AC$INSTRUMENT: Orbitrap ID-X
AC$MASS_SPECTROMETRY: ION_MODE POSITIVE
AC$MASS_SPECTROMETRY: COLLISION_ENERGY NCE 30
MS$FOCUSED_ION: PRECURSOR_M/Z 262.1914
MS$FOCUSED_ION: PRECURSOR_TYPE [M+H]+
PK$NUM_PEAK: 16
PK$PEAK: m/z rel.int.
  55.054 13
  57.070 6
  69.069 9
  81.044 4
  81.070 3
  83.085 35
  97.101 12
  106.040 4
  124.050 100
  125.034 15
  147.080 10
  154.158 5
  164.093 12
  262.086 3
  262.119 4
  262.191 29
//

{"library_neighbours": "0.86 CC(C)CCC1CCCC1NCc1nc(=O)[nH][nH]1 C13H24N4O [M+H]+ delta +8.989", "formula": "C15H23N3O", "fragments": "154.158 C10H20N+, 147.080 C10H11O+, 124.050 C5H6N3O+, 97.101 C7H13+, 83.085 C6H11+, 69.069 C5H9+, 57.070 C4H9+, 55.054 C4H7+", "smiles": "CC(CCC1CCCCC1)NC(=O)c1cccnn1"}
